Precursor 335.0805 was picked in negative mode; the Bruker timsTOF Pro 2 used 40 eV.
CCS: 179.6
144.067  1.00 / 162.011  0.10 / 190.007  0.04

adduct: [M-H]-
neutral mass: 336.0877
formula: C16H17ClN2O4
precursor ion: C16H16ClN2O4-
fragments: 190.007 C10H5ClNO-, 162.011 C9H5ClN-, 144.067 C6H10NO3-
rdbe: 9
groups: carboxylic acid; amide; benzene ring; indole; aryl chloride
smiles: O=C(Cc1c[nH]c2ccc(Cl)cc12)NC1(C(=O)O)CCOCC1
